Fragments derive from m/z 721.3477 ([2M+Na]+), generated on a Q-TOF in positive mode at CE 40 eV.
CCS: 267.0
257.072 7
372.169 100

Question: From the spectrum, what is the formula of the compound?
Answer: C21H23N3O2
Question: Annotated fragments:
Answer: 372.169 C21H23N3NaO2+, 257.072 C17H9N2O+
Question: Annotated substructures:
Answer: alcohol; nitrile; urea; benzene ring; piperidine
Question: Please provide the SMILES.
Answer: N#Cc1ccccc1-c1ccc(CNC(=O)N2CCC(CO)CC2)cc1
